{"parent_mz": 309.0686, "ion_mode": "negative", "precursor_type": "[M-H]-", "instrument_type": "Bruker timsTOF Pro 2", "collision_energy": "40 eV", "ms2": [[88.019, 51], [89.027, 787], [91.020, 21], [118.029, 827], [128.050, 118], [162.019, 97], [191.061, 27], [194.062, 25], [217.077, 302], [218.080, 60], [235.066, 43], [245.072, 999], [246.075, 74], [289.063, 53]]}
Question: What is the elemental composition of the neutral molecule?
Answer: C17H11FN2O3
Question: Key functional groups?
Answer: carboxylic acid, amide, benzene ring, pyridine, aryl fluoride
Question: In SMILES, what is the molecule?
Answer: O=C(O)c1ccc(F)c(NC(=O)c2ccc3ncccc3c2)c1
Question: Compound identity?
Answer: 4-fluoro-3-(quinoline-6-amido)benzoic acid
